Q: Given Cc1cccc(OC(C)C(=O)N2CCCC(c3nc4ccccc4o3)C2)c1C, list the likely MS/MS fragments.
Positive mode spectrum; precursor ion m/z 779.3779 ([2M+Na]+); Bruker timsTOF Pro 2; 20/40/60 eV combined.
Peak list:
223.085 | 10; 225.099 | 2; 401.184 | 100; 779.379 | 3
